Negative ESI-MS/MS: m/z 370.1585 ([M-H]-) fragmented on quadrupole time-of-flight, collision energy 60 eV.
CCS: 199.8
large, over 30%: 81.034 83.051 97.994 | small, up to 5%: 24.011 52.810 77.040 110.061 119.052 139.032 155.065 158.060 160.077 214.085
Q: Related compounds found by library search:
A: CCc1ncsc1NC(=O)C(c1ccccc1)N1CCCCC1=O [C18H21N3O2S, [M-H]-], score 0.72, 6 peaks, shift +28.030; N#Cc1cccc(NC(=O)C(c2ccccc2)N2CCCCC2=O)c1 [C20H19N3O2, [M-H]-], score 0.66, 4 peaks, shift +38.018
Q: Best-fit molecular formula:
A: C20H25N3O2S
Q: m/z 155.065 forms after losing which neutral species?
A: C13H13NO2
Q: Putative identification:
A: N-(5-tert-butyl-1,3-thiazol-2-yl)-2-(2-oxopiperidin-1-yl)-2-phenylacetamide
Q: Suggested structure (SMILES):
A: CC(C)(C)c1cnc(NC(=O)C(c2ccccc2)N2CCCCC2=O)s1
